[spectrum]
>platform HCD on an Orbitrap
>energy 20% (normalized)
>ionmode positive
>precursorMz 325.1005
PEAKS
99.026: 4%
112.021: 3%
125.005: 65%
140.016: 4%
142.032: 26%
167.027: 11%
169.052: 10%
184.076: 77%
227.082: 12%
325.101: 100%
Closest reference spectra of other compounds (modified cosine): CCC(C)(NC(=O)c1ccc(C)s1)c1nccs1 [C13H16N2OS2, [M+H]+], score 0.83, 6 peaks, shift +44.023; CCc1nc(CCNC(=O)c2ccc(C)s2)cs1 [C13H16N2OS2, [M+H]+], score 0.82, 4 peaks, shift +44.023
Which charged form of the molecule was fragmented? [M+H]+
Molecule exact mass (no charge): 324.0932
Based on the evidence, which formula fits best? C18H16N2O2S
Report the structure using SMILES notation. COc1ccc(C=NNC(=O)c2sccc2C)c2ccccc12
What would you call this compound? N'-[(4-methoxy-1-naphthyl)methylene]-3-methyl-2-thiophenecarbohydrazide
